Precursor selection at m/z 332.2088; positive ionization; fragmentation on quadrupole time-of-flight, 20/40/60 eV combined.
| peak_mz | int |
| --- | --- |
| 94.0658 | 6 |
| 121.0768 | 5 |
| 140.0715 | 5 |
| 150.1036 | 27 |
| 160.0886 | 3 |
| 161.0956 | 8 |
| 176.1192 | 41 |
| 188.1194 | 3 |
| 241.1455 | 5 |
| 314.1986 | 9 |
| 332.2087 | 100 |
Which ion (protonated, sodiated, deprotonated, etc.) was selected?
[M+H-H2O]+
Formula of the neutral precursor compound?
C17H27N5O3
Which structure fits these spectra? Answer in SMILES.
COC1CCCCN(CC(=O)N2CCN(c3cnn(C)c3)CC2)C1=O
